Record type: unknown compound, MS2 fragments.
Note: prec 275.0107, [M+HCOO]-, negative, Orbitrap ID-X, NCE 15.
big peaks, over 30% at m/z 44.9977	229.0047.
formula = C8H8Cl2N4
smiles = c1ccc(C=NN=C(N)N)c(Cl)c1Cl
